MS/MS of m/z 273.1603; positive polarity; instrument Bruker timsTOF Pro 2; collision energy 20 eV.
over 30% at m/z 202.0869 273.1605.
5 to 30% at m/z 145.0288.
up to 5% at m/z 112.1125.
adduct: [M+H]+
formula: C16H20N2O2
fragments: 202.0869 C12H12NO2+; 145.0288 C9H5O2+
smiles: CC(CNC(=O)c1cc2ccccc2o1)N1CCCC1
